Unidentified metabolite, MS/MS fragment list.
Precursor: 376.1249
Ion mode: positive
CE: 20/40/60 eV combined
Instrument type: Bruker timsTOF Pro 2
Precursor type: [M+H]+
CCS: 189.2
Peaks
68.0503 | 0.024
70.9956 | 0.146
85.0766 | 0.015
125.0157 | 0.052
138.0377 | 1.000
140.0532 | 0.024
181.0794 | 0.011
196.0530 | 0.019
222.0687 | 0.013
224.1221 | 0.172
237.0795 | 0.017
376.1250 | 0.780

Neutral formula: C19H22ClN3OS
Suggested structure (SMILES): O=C(Cc1ccccc1Cl)N1CCN(Cc2csc(C3CC3)n2)CC1
